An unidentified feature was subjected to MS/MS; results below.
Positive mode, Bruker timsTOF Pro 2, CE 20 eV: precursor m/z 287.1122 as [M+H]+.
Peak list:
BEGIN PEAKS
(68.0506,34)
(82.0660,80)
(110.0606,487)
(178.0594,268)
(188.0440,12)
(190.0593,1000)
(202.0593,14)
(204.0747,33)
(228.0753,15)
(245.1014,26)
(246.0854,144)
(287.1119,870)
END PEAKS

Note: [M+H]+ assumed; M = 287.1122 - 1.0073 = 286.1049 Da.
Accurate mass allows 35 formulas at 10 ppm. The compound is C12H13F3N4O (+2.7 ppm, 7 rings plus double bonds).
Fragment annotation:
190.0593 C7H7F3N3+, loss of C5H7NO
178.0594 C6H7F3N3+, loss of C6H7NO
110.0606 C6H8NO+, loss of C6H6F3N3
82.0660 C5H8N+, loss of C7H6F3N3O
68.0506 C4H6N+, loss of C8H8F3N3O
Final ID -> Cc1noc(C)c1CN(C)c1nccc(C(F)(F)F)n1 | C12H13F3N4O
